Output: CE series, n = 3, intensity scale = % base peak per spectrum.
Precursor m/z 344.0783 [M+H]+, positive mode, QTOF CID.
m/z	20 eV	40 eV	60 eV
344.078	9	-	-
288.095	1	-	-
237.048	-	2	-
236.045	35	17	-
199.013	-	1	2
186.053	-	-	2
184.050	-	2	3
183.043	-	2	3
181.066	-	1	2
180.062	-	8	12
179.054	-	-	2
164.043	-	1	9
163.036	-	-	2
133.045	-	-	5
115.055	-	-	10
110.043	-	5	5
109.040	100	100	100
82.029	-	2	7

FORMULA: C15H13ClF3N3O
SMILES: Cc1[nH]ncc1C(=O)NC1(c2cc(C(F)(F)F)ccc2Cl)CC1
